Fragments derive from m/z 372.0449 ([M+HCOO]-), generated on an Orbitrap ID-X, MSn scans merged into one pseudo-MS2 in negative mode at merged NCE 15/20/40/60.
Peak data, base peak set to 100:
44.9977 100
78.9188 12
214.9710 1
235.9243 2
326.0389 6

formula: C14H18BrNO3
fragments: 326.0389 C14H17BrNO3-, 78.9188 Br-
smiles: COc1cc(C(=O)NC2CCCC2)cc(OC)c1Br
name: 4-bromo-N-cyclopentyl-3,5-dimethoxybenzamide
